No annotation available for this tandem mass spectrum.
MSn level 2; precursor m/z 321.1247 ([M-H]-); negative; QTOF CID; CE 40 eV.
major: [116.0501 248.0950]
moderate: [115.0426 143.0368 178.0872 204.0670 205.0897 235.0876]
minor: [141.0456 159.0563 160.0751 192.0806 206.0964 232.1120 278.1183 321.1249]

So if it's [M-H]-, the molecule itself is 321.1247 + 1.0073 = 322.1320 Da.
The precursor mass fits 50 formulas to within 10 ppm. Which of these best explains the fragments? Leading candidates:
C10H20FN6O3P +0.4 ppm, 96%
C19H18N2O3 +0.7 ppm, 98%
C9H16F2N8O3 +2.0 ppm, 97%
Coverage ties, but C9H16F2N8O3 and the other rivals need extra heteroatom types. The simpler C19H18N2O3 is right (+0.7 ppm; RDBE 12).
MS2 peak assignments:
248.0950 C16H12N2O-, loss of C3H5O2
204.0670 C11H10NO3-, loss of C8H7N
178.0872 C10H12NO2-, loss of C9H5NO
116.0501 C8H6N-, loss of C11H11NO3
115.0426 C8H5N-, loss of C11H12NO3
This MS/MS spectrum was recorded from CC(Cc1ccc(NC(=O)c2cc3ccccc3[nH]2)cc1)C(=O)O, which has the formula C19H18N2O3.
